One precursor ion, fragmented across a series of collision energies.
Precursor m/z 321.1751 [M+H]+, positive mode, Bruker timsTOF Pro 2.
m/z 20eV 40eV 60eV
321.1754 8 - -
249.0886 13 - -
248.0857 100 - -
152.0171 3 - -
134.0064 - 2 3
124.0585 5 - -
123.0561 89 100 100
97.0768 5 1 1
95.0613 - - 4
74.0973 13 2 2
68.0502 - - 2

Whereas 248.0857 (C12H14N3OS+) is the most intense fragment under gentle conditions, 123.0561 (C6H7N2O+) prevails under harsh ones.
1. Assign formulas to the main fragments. 248.0857 C12H14N3OS+, 123.0561 C6H7N2O+, 74.0973 C4H12N+
2. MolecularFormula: C16H24N4OS
3. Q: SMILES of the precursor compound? N(CC(c1ccsc1)N(CC)CC)C(=O)c1c(C)cnn1C
